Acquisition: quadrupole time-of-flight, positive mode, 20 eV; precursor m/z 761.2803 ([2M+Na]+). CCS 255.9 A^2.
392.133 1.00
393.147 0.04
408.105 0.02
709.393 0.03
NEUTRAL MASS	369.1437
FORMULA	C18H19N5O4
PRECURSOR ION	C36H38N10NaO8+
FRAGMENTS	392.133 C18H19N5NaO4+
